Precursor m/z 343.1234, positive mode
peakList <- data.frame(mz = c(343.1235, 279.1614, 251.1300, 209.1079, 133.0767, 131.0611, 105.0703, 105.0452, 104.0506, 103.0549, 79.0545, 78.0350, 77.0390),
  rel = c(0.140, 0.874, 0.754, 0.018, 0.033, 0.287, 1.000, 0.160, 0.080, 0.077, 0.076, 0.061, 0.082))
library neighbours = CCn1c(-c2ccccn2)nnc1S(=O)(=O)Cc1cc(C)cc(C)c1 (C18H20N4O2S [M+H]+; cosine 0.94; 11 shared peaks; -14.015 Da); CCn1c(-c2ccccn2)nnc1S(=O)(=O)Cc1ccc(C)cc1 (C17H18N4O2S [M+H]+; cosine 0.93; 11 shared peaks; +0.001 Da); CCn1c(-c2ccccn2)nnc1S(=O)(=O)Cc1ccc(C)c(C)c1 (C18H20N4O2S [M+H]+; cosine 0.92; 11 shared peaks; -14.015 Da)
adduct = [M+H]+
neutral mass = 342.1150
formula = C17H18N4O2S
precursor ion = C17H19N4O2S+
diagnostic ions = 77.0390 = phenyl
smiles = CCn1c(-c2ccccn2)nnc1S(=O)(=O)Cc1cccc(C)c1
instrument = Bruker timsTOF Pro 2
collision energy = stepped 20/40/60 eV
